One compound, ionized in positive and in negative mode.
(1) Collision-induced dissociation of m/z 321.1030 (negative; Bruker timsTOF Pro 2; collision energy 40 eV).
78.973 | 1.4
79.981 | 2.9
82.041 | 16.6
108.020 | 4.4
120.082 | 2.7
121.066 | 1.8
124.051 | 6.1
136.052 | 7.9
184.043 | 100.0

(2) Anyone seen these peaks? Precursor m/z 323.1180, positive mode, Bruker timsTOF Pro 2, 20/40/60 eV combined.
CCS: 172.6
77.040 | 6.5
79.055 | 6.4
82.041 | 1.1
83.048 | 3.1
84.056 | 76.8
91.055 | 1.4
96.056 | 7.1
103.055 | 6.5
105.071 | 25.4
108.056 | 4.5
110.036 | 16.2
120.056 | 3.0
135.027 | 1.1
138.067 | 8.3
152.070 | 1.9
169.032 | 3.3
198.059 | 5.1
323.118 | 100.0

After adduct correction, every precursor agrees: 322.1103 from 321.1030 as [M-H]-, 322.1107 from 323.1180 as [M+H]+.
Formula	C14H18N4O3S
Fragments	from the [M+H]+ precursor, 138.067 C6H8N3O+, 110.036 C4H4N3O+, 105.071 C8H9+, 96.056 C4H6N3+, 84.056 C3H6N3+
Smiles	CCc1ccccc1S(=O)(=O)NCCC(=O)Nc1ncc[nH]1
